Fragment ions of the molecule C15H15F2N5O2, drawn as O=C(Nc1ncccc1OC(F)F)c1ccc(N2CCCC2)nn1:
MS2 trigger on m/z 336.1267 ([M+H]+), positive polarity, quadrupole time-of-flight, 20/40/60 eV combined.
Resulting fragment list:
Abundant (>30%) | 176.082 [C9H10N3O+] / 336.127 [C15H16F2N5O2+]
Less abundant (5-30%) | 77.039 / 120.081 / 131.061 [C8H7N2+] / 148.077
Low abundance (<5%) | 78.034 / 81.046 / 91.055 / 104.050 / 121.080 / 194.093
Ion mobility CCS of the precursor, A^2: 176.7
